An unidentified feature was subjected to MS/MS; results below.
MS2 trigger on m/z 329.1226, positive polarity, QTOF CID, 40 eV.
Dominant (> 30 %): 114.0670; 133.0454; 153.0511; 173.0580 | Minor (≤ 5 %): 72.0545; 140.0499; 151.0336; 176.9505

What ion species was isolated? [M+H]+
Any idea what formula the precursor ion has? C14H16F3N4O2+
Base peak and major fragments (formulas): 173.0580 C9H8F3+, 153.0511 C9H7F2+, 114.0670 C4H8N3O+, 72.0545 C2H6N3+
Suggest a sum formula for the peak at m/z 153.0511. C9H7F2+
Molecular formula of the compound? C14H15F3N4O2
Substructure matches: urea, benzene ring, trifluoromethyl
Structure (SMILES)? Cc1nc(CNC(=O)NCc2ccccc2CC(F)(F)F)no1
